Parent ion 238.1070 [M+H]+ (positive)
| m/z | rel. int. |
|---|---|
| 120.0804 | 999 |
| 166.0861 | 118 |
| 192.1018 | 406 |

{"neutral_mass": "237.1001", "candidate_formulas": "C10H17F2NOS (-0.7 ppm), C12H15NO4 (-1.6 ppm), C7H16ClN5O2 (+2.0 ppm), C6H16N5O3P (+2.7 ppm), C13H16FNS (+4.1 ppm)", "formula": "C12H15NO4", "fragments": "192.1018 C11H14NO2+, 166.0861 C9H12NO2+, 120.0804 C8H10N+", "diagnostic_ions": "120.0804 = phenylalanine immonium", "np_class": "Amino acids and Peptides > Small peptides", "groups": "carboxylic acid; amide; alcohol; benzene ring", "name": "N-lactoyl-phenylalanine", "smiles": "CC(O)C(=O)NC(Cc1ccccc1)C(=O)O", "instrument": "Orbitrap ID-X", "collision_energy": "NCE 20"}
